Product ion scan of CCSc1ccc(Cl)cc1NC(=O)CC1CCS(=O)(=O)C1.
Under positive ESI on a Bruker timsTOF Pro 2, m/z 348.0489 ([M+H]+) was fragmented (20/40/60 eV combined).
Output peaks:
(97.012,2)
(127.018,2)
(133.032,58)
(161.027,100)
(188.030,8)
(348.050,8)
CCS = 180.3
